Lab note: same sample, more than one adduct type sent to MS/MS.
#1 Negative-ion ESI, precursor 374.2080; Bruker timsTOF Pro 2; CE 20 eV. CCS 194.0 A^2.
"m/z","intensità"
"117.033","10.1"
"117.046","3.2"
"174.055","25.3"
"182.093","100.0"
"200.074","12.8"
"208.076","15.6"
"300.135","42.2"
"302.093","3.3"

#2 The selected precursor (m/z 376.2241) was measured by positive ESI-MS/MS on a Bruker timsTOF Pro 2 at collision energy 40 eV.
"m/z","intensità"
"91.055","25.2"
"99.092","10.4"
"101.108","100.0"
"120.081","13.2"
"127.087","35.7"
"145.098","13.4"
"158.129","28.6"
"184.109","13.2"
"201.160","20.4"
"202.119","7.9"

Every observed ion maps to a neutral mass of 375.2153 from 374.2080 as [M-H]-; 375.2168 from 376.2241 as [M+H]+.
Question: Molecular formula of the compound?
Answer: C20H29N3O4
Question: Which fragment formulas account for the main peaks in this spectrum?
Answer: from the [M-H]- precursor, 300.135 C16H18N3O3-; 200.074 C12H10NO2-; 182.093 C8H12N3O2-; 174.055 C10H8NO2-; 117.033 C8H5O-
Question: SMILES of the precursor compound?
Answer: C1CN(C(=O)CNC(=O)Cc2ccccc2)CCN(C(=O)OCC(C)C)C1
